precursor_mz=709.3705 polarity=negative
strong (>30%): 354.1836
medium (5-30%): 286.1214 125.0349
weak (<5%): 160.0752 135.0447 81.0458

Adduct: [2M-H]-
Formula: C20H25N3O3
Fragments: 354.1836 C20H24N3O3-, 286.1214 C15H16N3O3-, 160.0752 C10H10NO-, 135.0447 C8H7O2-
Smiles: C1C(c2cccc(O)c2)OCCN1C(=O)c1cc(C)n(C(C)C2CC2)n1
Instrument: Bruker timsTOF Pro 2
Collision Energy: 60 eV
Ccs: 263.8
